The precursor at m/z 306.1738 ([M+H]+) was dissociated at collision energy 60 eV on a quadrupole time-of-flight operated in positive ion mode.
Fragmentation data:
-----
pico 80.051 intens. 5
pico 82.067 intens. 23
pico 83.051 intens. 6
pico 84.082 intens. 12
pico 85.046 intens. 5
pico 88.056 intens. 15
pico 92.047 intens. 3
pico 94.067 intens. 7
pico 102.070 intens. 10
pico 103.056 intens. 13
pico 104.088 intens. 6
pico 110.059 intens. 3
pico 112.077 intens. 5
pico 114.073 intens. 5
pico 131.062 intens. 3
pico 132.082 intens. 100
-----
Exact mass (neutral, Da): 305.1652. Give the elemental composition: C15H20FN5O. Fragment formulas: 132.082 C6H11FNO+, 104.088 C5H11FN+, 103.056 C5H8FO+, 102.070 C5H9FN+, 88.056 C4H7FN+, 84.082 C5H10N+, 83.051 C5H7O+, 82.067 C5H8N+. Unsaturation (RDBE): 8. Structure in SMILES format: Cc1cccc(C)c1-n1nnnc1CN1CC(F)CC1CO.
